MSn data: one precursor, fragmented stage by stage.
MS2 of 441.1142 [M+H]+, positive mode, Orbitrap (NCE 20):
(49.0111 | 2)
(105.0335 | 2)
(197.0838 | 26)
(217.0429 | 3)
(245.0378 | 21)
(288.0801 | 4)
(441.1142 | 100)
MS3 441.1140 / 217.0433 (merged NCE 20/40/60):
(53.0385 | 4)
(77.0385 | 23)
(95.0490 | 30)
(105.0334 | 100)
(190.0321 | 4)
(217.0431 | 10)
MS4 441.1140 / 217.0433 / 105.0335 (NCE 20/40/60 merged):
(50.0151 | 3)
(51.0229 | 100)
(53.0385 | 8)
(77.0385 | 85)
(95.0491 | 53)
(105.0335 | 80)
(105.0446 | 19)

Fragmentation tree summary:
C22H22ClN4O2S+, minus C11H13ClN2O gives C11H9N2OS+, minus C4H4N2S gives C7H5O+
Question: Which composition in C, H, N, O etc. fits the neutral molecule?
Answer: C22H21ClN4O2S
Question: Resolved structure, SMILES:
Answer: O=C(Nc1nc(CC(=O)N2CCN(c3ccccc3Cl)CC2)cs1)c1ccccc1
